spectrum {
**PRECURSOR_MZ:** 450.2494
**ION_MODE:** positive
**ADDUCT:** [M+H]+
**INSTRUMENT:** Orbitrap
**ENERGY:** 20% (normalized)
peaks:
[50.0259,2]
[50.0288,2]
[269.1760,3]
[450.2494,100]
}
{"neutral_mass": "449.2427", "formula": "C25H31N5O3", "name": "1-{2,3-DIETHYLPYRIDO[2,3-B]PYRAZIN-7-YL}-N-(2,4-DIMETHOXYPHENYL)PIPERIDINE-3-CARBOXAMIDE", "smiles": "CCc1nc2cc(N3CCCC(C(=O)Nc4ccc(OC)cc4OC)C3)cnc2nc1CC"}
